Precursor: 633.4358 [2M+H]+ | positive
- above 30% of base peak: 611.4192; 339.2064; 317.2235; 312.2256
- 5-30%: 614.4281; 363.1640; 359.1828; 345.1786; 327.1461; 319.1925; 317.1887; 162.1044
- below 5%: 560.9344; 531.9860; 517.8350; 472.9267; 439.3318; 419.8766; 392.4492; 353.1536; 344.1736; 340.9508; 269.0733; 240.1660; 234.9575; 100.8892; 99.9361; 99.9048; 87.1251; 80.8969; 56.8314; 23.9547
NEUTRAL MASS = 316.2151
FORMULA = C19H28N2O2
SMILES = CN(CC1CCOCC1)C(=O)NCCC1Cc2ccccc2C1
INSTRUMENT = Bruker timsTOF Pro 2
COLLISION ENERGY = 20/40/60 eV combined
CCS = 245.3
